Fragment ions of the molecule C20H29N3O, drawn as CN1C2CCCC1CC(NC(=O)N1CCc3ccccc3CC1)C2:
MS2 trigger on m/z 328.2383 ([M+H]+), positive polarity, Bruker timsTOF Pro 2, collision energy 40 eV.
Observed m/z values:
79.055 (31, C6H7+), 131.086 (59, C10H11+), 138.129 (233, C9H16N+), 148.113 (46, C10H14N+), 174.092 (96, C11H12NO+), 181.134 (999, C10H17N2O+), 297.197 (22, C19H25N2O+), 328.239 (48, C20H30N3O+)
CCS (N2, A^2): 184.3
